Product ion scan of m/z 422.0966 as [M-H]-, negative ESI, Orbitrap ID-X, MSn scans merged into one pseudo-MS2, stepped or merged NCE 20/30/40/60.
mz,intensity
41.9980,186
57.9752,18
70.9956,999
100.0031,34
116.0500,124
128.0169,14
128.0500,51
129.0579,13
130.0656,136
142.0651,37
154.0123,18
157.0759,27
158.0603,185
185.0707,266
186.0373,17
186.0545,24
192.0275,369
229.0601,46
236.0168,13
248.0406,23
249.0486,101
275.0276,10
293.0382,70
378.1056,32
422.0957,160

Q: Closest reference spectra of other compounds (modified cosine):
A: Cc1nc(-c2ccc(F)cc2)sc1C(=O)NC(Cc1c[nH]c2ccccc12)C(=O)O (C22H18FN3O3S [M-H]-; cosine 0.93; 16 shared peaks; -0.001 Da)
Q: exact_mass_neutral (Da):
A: 423.1053
Q: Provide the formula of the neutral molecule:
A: C22H18FN3O3S
Q: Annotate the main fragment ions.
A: 192.0275 C10H7FNS-, 185.0707 C11H9N2O-, 41.9980 CNO-
Q: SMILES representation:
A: c1cccc(F)c1-c1nc(C)c(C(=O)NC(Cc2c[nH]c3ccccc23)C(=O)O)s1
